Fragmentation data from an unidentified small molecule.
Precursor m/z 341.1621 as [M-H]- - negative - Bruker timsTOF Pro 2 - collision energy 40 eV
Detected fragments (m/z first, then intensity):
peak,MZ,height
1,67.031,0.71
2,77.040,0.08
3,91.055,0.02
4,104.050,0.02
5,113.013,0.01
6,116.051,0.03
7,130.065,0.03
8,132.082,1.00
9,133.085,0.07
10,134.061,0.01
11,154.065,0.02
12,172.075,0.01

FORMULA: C18H22N4O3
SMILES: CC(Cn1cccn1)NC(=O)C1COCC(=O)N1Cc1ccccc1
NAME: 4-benzyl-5-oxo-N-[1-(1H-pyrazol-1-yl)propan-2-yl]morpholine-3-carboxamide
